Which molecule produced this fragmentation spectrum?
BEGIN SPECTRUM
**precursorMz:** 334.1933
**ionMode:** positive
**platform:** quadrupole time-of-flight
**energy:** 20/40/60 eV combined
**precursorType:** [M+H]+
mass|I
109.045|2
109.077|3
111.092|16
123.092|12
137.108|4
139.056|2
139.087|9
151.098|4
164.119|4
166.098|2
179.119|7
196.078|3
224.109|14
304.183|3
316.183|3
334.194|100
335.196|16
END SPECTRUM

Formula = C18H24FN3O2
Smiles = Cc1nn(C)c(C)c1C1OCCC1NCCOc1ccc(F)cc1
Name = (2R,3S)-N-[2-(4-fluorophenoxy)ethyl]-2-(1,3,5-trimethyl-1H-pyrazol-4-yl)oxolan-3-amine
